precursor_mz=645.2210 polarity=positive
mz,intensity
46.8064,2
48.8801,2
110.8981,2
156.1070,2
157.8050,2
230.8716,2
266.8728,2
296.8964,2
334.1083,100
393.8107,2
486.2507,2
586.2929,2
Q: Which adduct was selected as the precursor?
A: [2M+Na]+
Q: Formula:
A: C15H18FNO5
Q: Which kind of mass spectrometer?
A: Bruker timsTOF Pro 2
Q: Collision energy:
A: stepped 20/40/60 eV
Q: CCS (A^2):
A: 231.9
